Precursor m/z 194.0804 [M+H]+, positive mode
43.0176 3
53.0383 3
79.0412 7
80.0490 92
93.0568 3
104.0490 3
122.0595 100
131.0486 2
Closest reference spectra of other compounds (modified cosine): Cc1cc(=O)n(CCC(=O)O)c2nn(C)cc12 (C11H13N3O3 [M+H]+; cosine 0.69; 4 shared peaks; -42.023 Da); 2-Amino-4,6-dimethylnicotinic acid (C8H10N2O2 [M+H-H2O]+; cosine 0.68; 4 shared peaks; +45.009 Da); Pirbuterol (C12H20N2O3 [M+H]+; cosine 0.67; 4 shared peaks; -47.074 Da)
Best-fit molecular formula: C10H11NO3
Determine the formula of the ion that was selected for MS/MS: C10H12NO3+
Major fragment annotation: 122.0595 C7H8NO+, 80.0490 C5H6N+, 79.0412 C5H5N+
Assigned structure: O=C(O)C1CC(O)(c2cccnc2)C1
MS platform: Orbitrap ID-X
CE: NCE 60
